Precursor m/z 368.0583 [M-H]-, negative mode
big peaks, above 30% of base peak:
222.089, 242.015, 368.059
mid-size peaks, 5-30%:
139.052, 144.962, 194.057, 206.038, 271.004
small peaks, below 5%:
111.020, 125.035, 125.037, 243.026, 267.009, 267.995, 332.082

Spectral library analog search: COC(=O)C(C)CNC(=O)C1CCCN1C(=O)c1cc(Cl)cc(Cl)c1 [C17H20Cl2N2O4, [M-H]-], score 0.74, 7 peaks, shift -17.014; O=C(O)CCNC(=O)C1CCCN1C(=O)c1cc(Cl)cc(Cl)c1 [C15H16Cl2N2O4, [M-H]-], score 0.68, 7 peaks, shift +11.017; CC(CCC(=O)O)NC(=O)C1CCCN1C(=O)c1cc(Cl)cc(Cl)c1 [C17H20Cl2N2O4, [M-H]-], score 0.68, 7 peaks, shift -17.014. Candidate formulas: C16H17Cl2N3O3 (+2.4 ppm), C20H13F2NO2S (+5.6 ppm), C9H22Cl2N3O6P (+8.8 ppm), C15H8FN7O4 (+9.2 ppm); 142 CHNOPSFCl formulas within 10 ppm. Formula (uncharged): C16H17Cl2N3O3. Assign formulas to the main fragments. 271.004 C11H9Cl2N2O2-, 242.015 C11H10Cl2NO-, 222.089 C10H12N3O3-, 206.038 C11H9ClNO-, 194.057 C8H8N3O3-, 144.962 C6H3Cl2-, 139.052 C6H7N2O2-. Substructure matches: amide; lactam; benzene ring; pyrrolidine; aryl chloride. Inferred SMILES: C1NC(=O)CC1NC(=O)C1CCCN1C(=O)c1cc(Cl)cc(Cl)c1. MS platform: Bruker timsTOF Pro 2. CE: 20 eV. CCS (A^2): 183.1.
